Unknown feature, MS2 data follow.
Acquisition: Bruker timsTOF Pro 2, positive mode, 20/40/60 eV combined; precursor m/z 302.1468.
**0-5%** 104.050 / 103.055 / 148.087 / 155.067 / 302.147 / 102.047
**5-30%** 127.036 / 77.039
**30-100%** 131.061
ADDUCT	[M+H]+
DIAGNOSTIC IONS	77.039 = phenyl
FORMULA	C17H17F2N3
GROUPS	secondary amine; benzene ring; pyrazole; aryl fluoride
NAME	[1-(2,5-difluorophenyl)propyl][(1H-indazol-6-yl)methyl]amine
SMILES	CCC(NCc1ccc2cn[nH]c2c1)c1cc(F)ccc1F
